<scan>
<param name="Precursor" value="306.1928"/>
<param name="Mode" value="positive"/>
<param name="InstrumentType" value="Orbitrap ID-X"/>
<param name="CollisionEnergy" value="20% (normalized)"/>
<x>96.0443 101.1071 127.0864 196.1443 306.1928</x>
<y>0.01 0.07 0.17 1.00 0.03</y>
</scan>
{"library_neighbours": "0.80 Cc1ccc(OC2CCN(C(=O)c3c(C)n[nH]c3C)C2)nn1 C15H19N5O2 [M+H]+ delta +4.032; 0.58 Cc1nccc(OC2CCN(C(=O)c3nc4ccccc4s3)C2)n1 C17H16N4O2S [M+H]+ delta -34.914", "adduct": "[M+H]+", "candidate_formulas": "C15H23N5O2 (+1.1 ppm), C12H24FN5O3 (-2.6 ppm), C13H28N3O3P (-4.3 ppm); 6 CHNOPSFCl formulas within 5 ppm", "formula": "C15H23N5O2", "fragments": "196.1443 C10H18N3O+, 127.0864 C6H11N2O+, 101.1071 C5H13N2+", "groups": "tertiary amine; urea; piperazine; pyrrolidine", "smiles": "c1cc(C)nnc1OC1CCN(C(=O)N2CCN(C)CC2)C1"}
